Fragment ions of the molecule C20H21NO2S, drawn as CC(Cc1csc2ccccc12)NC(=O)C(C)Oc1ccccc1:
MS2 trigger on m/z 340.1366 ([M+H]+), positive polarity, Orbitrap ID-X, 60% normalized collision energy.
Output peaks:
Major (>30%): [147.0259 [C9H7S+], 121.0643 [C8H9O+], 175.0574 [C11H11S+]]
Moderate (5-30%): [142.0773, 44.0493 [C2H6N+], 93.0695 [C7H9+], 134.0181 [C8H6S+], 160.0337 [C10H8S+], 95.0487 [C6H7O+], 141.0694]
Minor (<5%): [135.0259 [C8H7S+], 91.0538 [C7H7+], 131.0851]
